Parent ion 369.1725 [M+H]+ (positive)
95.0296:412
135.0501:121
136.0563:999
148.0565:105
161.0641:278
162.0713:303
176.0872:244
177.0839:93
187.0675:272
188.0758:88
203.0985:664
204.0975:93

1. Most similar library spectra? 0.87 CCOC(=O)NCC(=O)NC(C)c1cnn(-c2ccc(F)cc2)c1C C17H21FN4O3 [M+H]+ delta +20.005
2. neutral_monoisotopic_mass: 368.1649
3. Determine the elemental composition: C20H21FN4O2
4. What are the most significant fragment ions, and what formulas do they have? 203.0985 C12H12FN2+; 188.0758 C11H9FN2+; 187.0675 C11H8FN2+; 177.0839 C10H10FN2+; 95.0296 C6H4F+
5. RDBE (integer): 12
6. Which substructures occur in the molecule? amide, benzene ring, pyrazole, aryl fluoride
7. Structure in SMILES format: Cc1c(C(C)NC(=O)c2onc3c2CCCC3)cnn1-c1ccc(F)cc1
8. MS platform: Bruker timsTOF Pro 2
9. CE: 60 eV
10. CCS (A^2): 197.1
